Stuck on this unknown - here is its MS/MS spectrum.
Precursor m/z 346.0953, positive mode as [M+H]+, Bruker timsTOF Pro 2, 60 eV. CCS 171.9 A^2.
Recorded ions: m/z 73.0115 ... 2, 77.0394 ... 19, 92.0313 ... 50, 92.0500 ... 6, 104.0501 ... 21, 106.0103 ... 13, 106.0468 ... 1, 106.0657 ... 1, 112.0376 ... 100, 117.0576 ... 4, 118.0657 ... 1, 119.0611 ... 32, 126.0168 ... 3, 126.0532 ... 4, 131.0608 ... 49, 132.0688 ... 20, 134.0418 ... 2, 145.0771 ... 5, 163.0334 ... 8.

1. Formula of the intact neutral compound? C13H14F3N5OS
2. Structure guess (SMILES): c1(CSC(C)C(=O)NCC(F)(F)F)nnnn1-c1ccccc1
